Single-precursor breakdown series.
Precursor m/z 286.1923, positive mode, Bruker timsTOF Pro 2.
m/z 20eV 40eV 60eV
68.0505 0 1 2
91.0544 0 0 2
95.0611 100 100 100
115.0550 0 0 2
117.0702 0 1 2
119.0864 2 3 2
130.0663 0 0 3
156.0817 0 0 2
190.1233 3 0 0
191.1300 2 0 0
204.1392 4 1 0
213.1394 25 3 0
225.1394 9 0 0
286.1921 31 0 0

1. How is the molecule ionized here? [M+H]+
2. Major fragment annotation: 95.0611 C5H7N2+
3. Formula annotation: C17H23N3O
4. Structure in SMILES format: CCc1ccc(C2CN(Cc3ccnn3C)CCO2)cc1
